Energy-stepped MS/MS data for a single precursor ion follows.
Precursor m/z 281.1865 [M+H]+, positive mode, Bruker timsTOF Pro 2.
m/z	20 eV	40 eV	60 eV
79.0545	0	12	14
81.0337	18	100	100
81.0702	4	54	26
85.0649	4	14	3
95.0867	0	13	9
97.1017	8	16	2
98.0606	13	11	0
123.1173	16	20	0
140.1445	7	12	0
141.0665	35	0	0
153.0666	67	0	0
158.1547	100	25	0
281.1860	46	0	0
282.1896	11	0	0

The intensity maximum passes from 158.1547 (C9H20NO+) at low energy to 81.0337 (C5H5O+) at high energy.
Q: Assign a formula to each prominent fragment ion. 158.1547 C9H20NO+; 153.0666 C7H9N2O2+; 141.0665 C6H9N2O2+; 140.1445 C9H18N+; 123.1173 C9H15+; 98.0606 C5H8NO+; 97.1017 C7H13+; 95.0867 C7H11+. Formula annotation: C15H24N2O3. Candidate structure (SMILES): CC(C)(C)C1OCCC1CNC(=O)NCc1ccoc1.
